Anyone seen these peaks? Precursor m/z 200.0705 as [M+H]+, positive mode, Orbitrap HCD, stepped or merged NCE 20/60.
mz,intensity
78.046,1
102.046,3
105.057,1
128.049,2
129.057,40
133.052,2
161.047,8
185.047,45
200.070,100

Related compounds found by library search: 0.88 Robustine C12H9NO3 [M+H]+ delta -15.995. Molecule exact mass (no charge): 199.0633. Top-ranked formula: C12H9NO2. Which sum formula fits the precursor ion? C12H10NO2+. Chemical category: Furanoquinolines. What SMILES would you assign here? COc1c2ccccc2nc2occc12. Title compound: Dictamnine. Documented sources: Dictamnus dasycarpus, Ruta graveolens, Dictamnus albus and 56 more.
